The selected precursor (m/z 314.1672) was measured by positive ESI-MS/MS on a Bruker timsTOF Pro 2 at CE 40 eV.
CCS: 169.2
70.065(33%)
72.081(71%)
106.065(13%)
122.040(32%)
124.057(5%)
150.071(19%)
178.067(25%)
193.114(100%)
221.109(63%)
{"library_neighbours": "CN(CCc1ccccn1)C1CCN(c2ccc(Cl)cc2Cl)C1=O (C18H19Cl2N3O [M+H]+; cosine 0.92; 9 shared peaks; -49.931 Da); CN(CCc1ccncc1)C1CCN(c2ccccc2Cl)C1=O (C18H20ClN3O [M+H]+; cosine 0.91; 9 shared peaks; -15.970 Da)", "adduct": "[M+H]+", "neutral_mass": "313.1590", "candidate_formulas": "C10H27N5O2S2 (-2.2 ppm), C18H20FN3O (+2.8 ppm), C11H17F2N9 (+7.7 ppm), C13H23N5O2S (+8.6 ppm); 27 CHNOPSFCl formulas within 10 ppm", "formula": "C18H20FN3O", "precursor_ion": "C18H21FN3O+", "rdbe": "10", "groups": "lactam, tertiary amine, benzene ring, pyridine, aryl fluoride", "smiles": "n1ccc(CCN(C)C2CCN(c3ccccc3F)C2=O)cc1"}
